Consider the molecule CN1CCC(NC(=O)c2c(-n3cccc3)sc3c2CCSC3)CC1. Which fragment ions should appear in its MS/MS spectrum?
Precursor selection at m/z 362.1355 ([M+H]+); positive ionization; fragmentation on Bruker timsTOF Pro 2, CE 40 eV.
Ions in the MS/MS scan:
STRONG: [248.020]
MEDIUM: [250.017 202.033 180.978 98.097]
WEAK: [220.026 215.041 187.046]
CCS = 187.4
